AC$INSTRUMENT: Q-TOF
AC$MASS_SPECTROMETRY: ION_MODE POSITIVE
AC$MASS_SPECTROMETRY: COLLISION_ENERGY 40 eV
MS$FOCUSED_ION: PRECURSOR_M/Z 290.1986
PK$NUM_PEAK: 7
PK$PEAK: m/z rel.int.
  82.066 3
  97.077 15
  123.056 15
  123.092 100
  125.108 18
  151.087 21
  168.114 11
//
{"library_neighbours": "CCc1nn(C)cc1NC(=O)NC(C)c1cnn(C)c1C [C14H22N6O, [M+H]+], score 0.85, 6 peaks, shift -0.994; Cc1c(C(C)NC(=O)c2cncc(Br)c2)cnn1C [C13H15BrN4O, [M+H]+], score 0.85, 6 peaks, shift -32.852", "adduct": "[M+H]+", "formula": "C15H23N5O", "fragments": "151.087 C8H11N2O+; 125.108 C7H13N2+; 123.092 C7H11N2+; 123.056 C6H7N2O+; 97.077 C5H9N2+", "smiles": "CCn1nc(C)c(C(=O)NC(C)c2cnn(C)c2C)c1C"}
